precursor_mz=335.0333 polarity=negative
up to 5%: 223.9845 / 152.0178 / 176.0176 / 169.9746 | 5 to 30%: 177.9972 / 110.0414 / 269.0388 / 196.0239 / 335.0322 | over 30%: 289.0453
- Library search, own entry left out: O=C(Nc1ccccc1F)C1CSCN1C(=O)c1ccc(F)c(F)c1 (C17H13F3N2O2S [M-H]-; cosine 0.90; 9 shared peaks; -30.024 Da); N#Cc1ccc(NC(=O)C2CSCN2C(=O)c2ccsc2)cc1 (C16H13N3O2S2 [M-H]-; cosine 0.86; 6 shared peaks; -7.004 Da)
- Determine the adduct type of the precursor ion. [M-H]-
- Give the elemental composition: C15H13FN2O2S2
- Fragment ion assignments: 289.0453 C14H10FN2O2S-, 269.0388 C14H9N2O2S-, 223.9845 C9H6NO2S2-, 196.0239 C9H7FNOS-, 177.9972 C8H4NO2S-, 152.0178 C7H6NOS-, 110.0414 C6H5FN-
- Functional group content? amide, thioether, benzene ring, thiophene, aryl fluoride
- Give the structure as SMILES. O=C(Nc1ccccc1F)C1CSCN1C(=O)c1ccsc1
- Identify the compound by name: N-(2-fluorophenyl)-3-(thiophene-3-carbonyl)-1,3-thiazolidine-4-carboxamide
- Instrument: Bruker timsTOF Pro 2
- Energy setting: 20 eV
- Collision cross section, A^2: 174.1
